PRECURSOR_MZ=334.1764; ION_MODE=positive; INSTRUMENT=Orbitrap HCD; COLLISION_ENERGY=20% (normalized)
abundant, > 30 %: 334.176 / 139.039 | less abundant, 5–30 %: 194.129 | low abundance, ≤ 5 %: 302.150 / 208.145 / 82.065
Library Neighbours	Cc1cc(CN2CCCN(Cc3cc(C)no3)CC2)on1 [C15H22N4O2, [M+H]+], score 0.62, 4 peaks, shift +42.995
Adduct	[M+H]+
Formula	C17H23N3O4
Smiles	c1cc(C(=O)OC)oc1CN1CCC(c2nnc(C(C)C)o2)CC1
